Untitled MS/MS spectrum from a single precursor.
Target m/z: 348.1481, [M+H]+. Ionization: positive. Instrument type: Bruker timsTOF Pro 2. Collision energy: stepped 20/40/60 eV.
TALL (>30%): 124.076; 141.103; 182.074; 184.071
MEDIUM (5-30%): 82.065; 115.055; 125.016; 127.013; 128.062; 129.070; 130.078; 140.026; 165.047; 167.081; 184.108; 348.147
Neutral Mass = 347.1401
Precursor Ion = C18H23ClN3O2+
Fragments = 182.074 C10H13ClN+, 167.081 C8H11N2O2+, 141.103 C7H13N2O+, 130.078 C10H10+, 129.070 C10H9+, 125.016 C7H6Cl+, 124.076 C7H10NO+, 82.065 C5H8N+
Diagnostic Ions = 125.016 = chlorobenzyl
Formula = C18H22ClN3O2
Rdbe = 9
Groups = urea; benzene ring; aryl chloride
Smiles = C1CC1(CNC(=O)NCCc1c(C)noc1C)c1cccc(Cl)c1
